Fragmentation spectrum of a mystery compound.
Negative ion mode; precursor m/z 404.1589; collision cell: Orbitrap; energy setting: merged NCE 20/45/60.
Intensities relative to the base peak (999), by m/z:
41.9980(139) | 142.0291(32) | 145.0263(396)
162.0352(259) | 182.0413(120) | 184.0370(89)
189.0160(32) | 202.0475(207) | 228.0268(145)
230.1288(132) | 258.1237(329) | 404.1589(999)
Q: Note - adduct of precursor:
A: [M-H]-
Q: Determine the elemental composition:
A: C21H22F3N3O2
Q: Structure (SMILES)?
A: O=C(CNC(=O)c1cccc(C(F)(F)F)c1)NC1CCN(Cc2ccccc2)C1
